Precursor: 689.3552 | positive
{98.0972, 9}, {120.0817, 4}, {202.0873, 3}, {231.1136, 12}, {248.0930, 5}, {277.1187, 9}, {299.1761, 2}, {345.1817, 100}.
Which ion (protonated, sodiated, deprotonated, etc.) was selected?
[2M+H]+
What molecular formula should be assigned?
C19H24N2O4
Note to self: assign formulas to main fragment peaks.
345.1817 C19H25N2O4+; 277.1187 C14H17N2O4+; 248.0930 C13H14NO4+; 231.1136 C13H15N2O2+; 98.0972 C6H12N+
Report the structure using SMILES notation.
O=C(NC(Cc1ccccc1)C(=O)O)C1CC(=O)N(C2CCCC2)C1
Instrument:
Bruker timsTOF Pro 2
Which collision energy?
stepped 20/40/60 eV
CCS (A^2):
254.1
